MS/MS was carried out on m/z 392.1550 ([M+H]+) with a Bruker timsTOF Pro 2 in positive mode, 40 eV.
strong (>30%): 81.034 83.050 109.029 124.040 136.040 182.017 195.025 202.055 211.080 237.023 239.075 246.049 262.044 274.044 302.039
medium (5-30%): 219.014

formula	C20H23ClFN3O2
smiles	CCN(CC)Cc1ccc(C(=O)NCCc2c[nH]c3cc(F)c(Cl)cc23)o1
